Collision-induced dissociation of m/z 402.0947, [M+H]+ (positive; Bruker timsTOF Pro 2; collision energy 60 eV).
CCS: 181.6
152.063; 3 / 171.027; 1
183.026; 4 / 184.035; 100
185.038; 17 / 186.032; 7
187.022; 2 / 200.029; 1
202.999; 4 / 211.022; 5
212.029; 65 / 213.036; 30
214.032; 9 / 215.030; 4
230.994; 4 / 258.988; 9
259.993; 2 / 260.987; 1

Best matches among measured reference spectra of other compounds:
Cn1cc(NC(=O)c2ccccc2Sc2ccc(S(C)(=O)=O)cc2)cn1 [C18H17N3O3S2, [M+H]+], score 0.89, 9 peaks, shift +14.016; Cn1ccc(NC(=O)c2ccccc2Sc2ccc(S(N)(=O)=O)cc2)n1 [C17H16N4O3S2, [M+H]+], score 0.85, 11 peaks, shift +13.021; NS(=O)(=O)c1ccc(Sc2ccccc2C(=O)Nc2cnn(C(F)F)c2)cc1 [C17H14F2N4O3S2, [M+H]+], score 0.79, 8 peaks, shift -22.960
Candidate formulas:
C19H19N3O3S2 (+1.6 ppm), C15H15F3N5O3P (+2.4 ppm), C21H17F2NO3S (-5.7 ppm), C10H18F2N7O4PS (+6.9 ppm), C14H17ClFN7O2S (+9.3 ppm); 184 CHNOPSFCl formulas within 10 ppm
Give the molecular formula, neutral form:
C19H19N3O3S2
Major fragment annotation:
258.988 C13H7O2S2+; 211.022 C13H7OS+; 184.035 C12H8S+
Can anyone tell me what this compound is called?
2-{[4-(ethanesulfonyl)phenyl]sulfanyl}-N-(1-methyl-1H-pyrazol-4-yl)benzamide
Resolved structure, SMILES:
CCS(=O)(=O)c1ccc(Sc2ccccc2C(=O)Nc2cnn(C)c2)cc1
